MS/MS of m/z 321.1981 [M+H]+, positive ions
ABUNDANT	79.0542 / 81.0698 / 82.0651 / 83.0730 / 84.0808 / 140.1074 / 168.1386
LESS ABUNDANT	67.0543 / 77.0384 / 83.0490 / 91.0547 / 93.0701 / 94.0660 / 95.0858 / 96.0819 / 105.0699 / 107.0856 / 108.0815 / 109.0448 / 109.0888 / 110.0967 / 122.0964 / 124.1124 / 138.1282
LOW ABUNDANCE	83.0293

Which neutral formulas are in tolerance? C18H25FN2O2 (+2.6 ppm), C13H26ClFN6 (+5.2 ppm), C21H24N2O (+6.1 ppm), C13H25F5N2O (+6.6 ppm); 19 CHNOPSFCl formulas within 10 ppm. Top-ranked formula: C18H25FN2O2. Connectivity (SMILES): O=C(CN1CCC(C2CCOCC2)C1)NCc1ccccc1F. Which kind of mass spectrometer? Bruker timsTOF Pro 2. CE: 60 eV. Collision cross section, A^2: 184.8.
